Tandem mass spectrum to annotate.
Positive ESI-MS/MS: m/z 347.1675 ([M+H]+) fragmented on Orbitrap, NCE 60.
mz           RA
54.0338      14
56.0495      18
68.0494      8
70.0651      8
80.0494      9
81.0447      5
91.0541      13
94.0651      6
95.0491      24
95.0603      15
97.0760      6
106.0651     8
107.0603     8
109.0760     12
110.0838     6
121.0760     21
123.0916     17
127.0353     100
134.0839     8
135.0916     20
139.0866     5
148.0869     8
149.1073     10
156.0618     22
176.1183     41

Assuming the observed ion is [M+H]+, M is 347.1675 - 1.0073 = 346.1602 Da.
Mass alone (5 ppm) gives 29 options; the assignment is C18H20F2N4O, error -0.8 ppm, RDBE 10.
The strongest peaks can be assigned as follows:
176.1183 C10H14N3+, loss of C8H7F2NO
156.0618 C8H8F2N+, loss of C10H13N3O
135.0916 C8H11N2+, loss of C10H10F2N2O
127.0353 C7H5F2+, loss of C11H16N4O
121.0760 C7H9N2+, loss of C11H12F2N2O
Solution: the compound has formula C18H20F2N4O and SMILES O=C(CN1CCn2nc(C3CC3)cc2C1)NCc1cc(F)cc(F)c1.
